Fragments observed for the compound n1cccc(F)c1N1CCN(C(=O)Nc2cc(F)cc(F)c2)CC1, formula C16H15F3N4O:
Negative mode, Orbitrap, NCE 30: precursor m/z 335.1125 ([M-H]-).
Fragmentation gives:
m/z                 Relative intensity  Ion
93.045              9                   C5H5N2-
111.036             16                  C5H4FN2-
128.031             4                   C6H4F2N-
154.010             3
160.087             52                  C9H10N3-
180.094             100                 C9H11FN3-
186.067             3                   C10H8N3O-
335.112             3                   C16H14F3N4O-
